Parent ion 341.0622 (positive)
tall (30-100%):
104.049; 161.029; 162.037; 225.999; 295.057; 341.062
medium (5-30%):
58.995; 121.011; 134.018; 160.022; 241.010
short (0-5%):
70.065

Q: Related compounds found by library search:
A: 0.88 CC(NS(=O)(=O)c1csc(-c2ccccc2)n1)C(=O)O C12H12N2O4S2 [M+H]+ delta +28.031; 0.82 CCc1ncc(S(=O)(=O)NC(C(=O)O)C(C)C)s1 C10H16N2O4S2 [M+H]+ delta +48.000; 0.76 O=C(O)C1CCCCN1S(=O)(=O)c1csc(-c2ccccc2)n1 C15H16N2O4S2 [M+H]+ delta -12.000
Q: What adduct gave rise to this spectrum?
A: [M+H]+
Q: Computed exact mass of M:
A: 340.0551
Q: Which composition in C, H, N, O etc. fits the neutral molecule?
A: C14H16N2O4S2
Q: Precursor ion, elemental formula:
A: C14H17N2O4S2+
Q: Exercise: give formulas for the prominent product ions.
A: 295.057 C13H15N2O2S2+, 241.010 C9H9N2O2S2+, 225.999 C9H8NO2S2+, 162.037 C9H8NS+, 161.029 C9H7NS+
Q: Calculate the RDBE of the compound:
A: 8
Q: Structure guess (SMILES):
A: CC(C)C(NS(=O)(=O)c1cnc(-c2ccccc2)s1)C(=O)O
Q: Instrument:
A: Orbitrap ID-X
Q: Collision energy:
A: merged NCE 20/45/60
